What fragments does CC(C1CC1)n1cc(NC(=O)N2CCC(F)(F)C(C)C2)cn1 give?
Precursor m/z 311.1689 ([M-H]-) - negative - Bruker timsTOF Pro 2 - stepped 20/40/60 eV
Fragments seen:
mz: [81.033,94.066,107.012,108.020,120.046,149.072,150.103,176.083,198.085,271.156,291.163,311.169]
h: [2.7,5.3,4.1,17.3,11.3,2.2,2.9,13.7,2.4,3.7,47.6,100.0]
